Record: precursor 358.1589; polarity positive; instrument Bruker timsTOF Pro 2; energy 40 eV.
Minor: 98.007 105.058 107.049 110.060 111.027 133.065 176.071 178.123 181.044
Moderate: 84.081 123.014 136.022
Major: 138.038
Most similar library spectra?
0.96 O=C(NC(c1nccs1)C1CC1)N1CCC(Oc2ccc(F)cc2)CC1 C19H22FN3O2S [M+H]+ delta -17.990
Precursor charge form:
[M+H]+
Predicted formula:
C19H23N3O2S
Top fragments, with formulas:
178.123 C11H16NO+, 138.038 C7H8NS+, 136.022 C7H6NS+, 123.014 C6H5NS+, 84.081 C5H10N+
Can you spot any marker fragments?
84.081 = tetrahydropyridinium (piperidine type)
Predicted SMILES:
O=C(NC(c1nccs1)C1CC1)N1CCC(Oc2ccccc2)CC1
